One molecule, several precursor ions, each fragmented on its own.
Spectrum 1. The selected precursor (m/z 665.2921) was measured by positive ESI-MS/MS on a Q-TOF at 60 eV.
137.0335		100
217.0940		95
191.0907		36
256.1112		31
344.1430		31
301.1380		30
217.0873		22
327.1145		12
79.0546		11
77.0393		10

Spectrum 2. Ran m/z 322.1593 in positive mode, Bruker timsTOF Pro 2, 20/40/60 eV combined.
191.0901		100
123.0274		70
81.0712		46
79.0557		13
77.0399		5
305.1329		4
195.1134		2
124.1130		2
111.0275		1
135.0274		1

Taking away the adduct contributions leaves 321.1514 from 665.2921 as [2M+Na]+, 321.1520 from 322.1593 as [M+H]+.
1. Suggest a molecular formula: C16H23N3O2S
2. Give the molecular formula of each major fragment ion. from the [2M+Na]+ precursor, 217.0940 C10H14N2NaO2+, 137.0335 C6H5N2O2+, 79.0546 C6H7+, 77.0393 C6H5+
3. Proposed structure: CC(NCC1(Sc2ccccc2)CCCC1)C(=O)NC(N)=O
